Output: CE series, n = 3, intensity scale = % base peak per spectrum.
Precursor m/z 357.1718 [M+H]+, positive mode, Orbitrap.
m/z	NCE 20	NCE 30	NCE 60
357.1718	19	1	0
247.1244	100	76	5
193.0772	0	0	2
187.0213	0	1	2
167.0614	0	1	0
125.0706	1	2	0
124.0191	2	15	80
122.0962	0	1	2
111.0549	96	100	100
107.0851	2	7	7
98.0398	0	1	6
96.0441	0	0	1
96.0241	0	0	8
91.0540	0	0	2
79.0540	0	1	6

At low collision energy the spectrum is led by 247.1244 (C14H16FN2O+); at high energy, 111.0549 (C5H7N2O+) takes over.
fragments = 247.1244 C14H16FN2O+; 124.0191 C6H3FNO+; 111.0549 C5H7N2O+
formula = C19H21FN4O2
smiles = c1nc(OCC23CCCC2CN(C(=O)c2ccncc2F)C3)ncc1C
